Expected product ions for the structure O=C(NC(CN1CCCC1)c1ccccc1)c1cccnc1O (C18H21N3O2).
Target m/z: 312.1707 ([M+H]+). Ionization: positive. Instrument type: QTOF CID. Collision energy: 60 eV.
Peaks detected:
over 30% | 122.025, 103.055, 121.040, 105.071, 94.030, 93.046, 91.055, 120.081
5 to 30% | 77.040, 130.066, 174.129, 117.058, 132.081, 79.055, 170.097, 103.030, 172.113, 115.055, 144.082
up to 5% | 117.071
